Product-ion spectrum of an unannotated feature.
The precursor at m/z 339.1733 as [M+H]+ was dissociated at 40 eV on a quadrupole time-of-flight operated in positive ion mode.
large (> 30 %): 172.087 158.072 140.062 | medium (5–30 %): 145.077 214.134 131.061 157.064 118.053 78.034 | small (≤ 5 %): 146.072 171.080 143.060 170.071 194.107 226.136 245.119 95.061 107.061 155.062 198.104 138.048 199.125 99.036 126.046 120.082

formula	C18H19FN6
smiles	CC1(C)Cc2c(cnn2-c2ccccn2)CN(c2cnc(F)cn2)C1
